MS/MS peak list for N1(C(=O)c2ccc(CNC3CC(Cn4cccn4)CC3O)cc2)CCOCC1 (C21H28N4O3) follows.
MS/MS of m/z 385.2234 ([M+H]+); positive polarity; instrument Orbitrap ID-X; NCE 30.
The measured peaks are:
# HIGH, above 30% of base peak
204.1021
# MID, 5-30%
69.0447, 79.0543, 114.0914, 147.0918, 165.1023, 280.1447, 298.1553, 299.1756, 317.1861, 367.2123, 385.2229
